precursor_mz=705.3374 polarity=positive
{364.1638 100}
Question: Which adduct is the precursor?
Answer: [2M+Na]+
Question: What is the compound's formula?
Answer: C19H23N3O3
Question: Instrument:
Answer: Bruker timsTOF Pro 2
Question: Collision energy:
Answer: 20/40/60 eV combined
Question: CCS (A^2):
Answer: 258.4
